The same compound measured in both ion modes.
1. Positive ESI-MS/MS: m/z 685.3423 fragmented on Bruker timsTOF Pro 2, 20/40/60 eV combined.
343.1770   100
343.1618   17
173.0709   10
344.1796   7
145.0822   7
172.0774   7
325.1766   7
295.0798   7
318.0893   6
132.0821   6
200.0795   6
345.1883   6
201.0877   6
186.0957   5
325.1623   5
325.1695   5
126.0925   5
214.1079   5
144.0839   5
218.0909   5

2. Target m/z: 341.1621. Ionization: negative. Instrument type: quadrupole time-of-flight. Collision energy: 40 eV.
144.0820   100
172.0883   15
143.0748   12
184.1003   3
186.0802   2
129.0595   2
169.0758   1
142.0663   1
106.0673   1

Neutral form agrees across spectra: 342.1675 from 685.3423 as [2M+H]+, 342.1694 from 341.1621 as [M-H]-.
Question: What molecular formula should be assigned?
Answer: C18H22N4O3
Question: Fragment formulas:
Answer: from the [2M+H]+ precursor, 343.1770 C18H23N4O3+, 218.0909 C11H12N3O2+, 126.0925 C7H12NO+
Question: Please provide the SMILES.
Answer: Cc1ccc(-n2nnc(C(=O)N(CC(C)C(=O)O)C3CC3)c2C)cc1
